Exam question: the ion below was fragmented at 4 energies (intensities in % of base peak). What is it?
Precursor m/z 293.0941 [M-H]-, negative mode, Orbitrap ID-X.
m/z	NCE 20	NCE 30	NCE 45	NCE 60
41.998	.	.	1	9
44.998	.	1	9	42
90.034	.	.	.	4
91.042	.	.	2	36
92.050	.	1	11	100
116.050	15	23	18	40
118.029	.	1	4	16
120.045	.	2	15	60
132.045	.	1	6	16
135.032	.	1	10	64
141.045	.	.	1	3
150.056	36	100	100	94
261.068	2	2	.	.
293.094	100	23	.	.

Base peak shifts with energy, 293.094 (C17H13N2O3-) first, then 92.050 (C6H6N-) at the top of the ramp.
1. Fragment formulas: 150.056 C8H8NO2-, 135.032 C7H5NO2-, 132.045 C8H6NO-, 120.045 C7H6NO-, 118.029 C7H4NO-, 116.050 C8H6N-, 92.050 C6H6N-, 91.042 C6H5N-
2. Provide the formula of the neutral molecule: C17H14N2O3
3. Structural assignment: O=C(Nc1ccccc1C(=O)OC)c1c[nH]c2ccccc12
4. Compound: Cephalandole B
